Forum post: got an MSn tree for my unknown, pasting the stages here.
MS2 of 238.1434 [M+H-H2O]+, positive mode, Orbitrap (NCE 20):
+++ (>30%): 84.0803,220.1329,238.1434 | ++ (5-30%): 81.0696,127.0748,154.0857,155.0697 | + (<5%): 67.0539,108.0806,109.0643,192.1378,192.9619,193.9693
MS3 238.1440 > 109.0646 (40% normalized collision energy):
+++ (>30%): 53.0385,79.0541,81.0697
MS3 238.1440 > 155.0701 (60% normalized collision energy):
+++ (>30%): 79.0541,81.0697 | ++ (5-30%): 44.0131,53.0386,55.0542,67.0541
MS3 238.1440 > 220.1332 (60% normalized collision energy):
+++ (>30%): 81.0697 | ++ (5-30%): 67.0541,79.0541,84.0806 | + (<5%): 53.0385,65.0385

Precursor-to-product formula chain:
C13H20NO3+ -(C6H11NO2)-> C7H9O+
C13H20NO3+ -(C5H9N)-> C8H11O3+
C13H20NO3+ -(H2O)-> C13H18NO2+
Question: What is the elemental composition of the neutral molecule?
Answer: C13H21NO4
Question: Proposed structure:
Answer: O=C(O)C1CCCC(C(=O)NCC2(CO)CC2)C1
